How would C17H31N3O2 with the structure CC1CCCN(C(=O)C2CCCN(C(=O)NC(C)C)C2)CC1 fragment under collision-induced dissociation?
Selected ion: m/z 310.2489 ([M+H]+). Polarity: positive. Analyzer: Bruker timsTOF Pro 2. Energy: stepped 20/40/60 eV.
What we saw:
Weak: 95.086 [C7H11+] 97.102 [C7H13+] 112.113 [C7H14N+] 223.181 [C13H23N2O+]
Medium: 84.081 [C5H10N+] 98.098 [C6H12N+] 112.076 [C6H10NO+] 114.128 [C7H16N+] 126.128 [C8H16N+] 196.170 [C12H22NO+] 197.129 [C10H17N2O2+]
Strong: 140.107 [C8H14NO+] 225.197 [C13H25N2O+] 251.176 [C14H23N2O2+] 310.250 [C17H32N3O2+]
